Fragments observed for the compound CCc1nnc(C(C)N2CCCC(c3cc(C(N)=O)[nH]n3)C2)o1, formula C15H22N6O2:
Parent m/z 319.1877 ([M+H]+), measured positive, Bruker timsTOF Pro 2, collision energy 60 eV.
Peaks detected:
INTERMEDIATE (5-30%): [77.0388 / 91.0547 / 120.0809 / 132.0811 / 79.0543 / 148.1125 / 161.0719 / 133.0895 / 96.0812 / 118.0656 / 146.0970]
DOMINANT (above 30% of base peak): [204.1136]
